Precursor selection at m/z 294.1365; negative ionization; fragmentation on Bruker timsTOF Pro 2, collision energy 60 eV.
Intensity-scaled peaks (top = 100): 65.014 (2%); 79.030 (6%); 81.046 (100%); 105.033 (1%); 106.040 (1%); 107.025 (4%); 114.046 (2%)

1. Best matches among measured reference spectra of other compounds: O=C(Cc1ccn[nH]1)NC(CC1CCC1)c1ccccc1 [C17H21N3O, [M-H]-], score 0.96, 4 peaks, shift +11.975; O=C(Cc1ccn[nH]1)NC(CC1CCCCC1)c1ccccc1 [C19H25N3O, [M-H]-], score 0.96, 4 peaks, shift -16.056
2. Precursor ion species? [M-H]-
3. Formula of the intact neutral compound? C16H17N5O
4. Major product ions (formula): 107.025 C5H3N2O-, 81.046 C4H5N2-, 79.030 C4H3N2-
5. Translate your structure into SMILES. Cn1cc(CNC(=O)Cc2ccn[nH]2)c(-c2ccccc2)n1
6. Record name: N-[(1-methyl-3-phenyl-1H-pyrazol-4-yl)methyl]-2-(1H-pyrazol-5-yl)acetamide
